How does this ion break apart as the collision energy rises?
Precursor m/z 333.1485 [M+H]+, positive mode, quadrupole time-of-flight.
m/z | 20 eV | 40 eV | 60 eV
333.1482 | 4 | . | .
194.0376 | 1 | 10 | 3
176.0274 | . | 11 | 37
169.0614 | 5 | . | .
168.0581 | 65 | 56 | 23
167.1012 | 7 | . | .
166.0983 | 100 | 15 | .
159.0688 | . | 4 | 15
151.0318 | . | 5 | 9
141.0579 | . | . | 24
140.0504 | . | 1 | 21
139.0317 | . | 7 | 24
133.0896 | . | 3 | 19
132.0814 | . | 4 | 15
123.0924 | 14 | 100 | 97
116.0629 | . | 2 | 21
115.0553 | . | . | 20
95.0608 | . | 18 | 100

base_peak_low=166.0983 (C8H12N3O+); base_peak_high=95.0608 (C5H7N2+)
Fragments: 194.0376 C10H9ClNO+; 176.0274 C10H7ClN+; 168.0581 C9H11ClN+; 166.0983 C8H12N3O+; 141.0579 C10H7N+; 140.0504 C10H6N+; 139.0317 C8H8Cl+; 133.0896 C9H11N+
Formula: C17H21ClN4O
Smiles: Cc1cc(CC(C)NC(=O)N2CCc3ccc(Cl)cc3C2)n[nH]1
